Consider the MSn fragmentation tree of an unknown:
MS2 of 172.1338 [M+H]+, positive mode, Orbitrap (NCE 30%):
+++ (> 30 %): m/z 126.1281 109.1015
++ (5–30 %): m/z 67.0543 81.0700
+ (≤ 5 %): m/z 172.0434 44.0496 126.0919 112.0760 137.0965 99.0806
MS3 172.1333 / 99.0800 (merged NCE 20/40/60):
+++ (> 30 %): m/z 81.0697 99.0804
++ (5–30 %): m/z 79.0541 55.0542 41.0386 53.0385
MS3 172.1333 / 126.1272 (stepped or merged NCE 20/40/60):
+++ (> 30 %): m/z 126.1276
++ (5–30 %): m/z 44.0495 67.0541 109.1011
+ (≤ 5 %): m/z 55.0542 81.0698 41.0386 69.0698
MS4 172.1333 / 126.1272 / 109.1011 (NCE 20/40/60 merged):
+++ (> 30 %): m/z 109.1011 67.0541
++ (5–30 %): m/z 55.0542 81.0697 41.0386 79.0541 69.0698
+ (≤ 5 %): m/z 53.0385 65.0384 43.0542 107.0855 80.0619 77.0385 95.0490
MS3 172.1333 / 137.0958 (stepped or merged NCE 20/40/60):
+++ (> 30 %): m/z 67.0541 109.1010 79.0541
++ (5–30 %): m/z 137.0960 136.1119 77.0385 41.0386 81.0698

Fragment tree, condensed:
C9H18NO2+, minus C3H7NO gives C6H11O+
C9H18NO2+, minus CH2O2 gives C8H16N+, minus H3N gives C8H13+
C9H18NO2+, minus H5NO gives C9H13O+
Neutral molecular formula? C9H17NO2. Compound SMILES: CC(N)(C(=O)O)C1CCCCC1.
